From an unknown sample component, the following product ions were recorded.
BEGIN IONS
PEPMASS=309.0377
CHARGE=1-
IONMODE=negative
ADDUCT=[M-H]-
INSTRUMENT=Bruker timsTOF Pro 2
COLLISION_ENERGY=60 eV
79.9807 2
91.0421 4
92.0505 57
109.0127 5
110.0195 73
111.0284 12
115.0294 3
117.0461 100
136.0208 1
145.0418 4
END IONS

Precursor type [M-H]-; M(neutral) = 309.0377 + 1.0073 = 310.0450 Da.
Mass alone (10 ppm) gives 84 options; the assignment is C13H14N2O3S2, error +1.3 ppm, RDBE 8.
Proposed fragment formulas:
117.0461 C7H5N2-, loss of C6H8O3S2
111.0284 C6H7S-, loss of C7H6N2O3S
110.0195 C6H6S-, loss of C7H7N2O3S
109.0127 C6H5S-, loss of C7H8N2O3S
92.0505 C6H6N-, loss of C7H7NO3S2
Suggested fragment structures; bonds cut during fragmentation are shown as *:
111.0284 *c1cc(C)sc1C
110.0195 *c1cc(C)sc1C
109.0127 *c1cc(C)sc1C
92.0505 *Nc1ccccc1*
Output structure Cc1cc(S(=O)(=O)Nc2ccccc2C(N)=O)c(C)s1, formula C13H14N2O3S2.
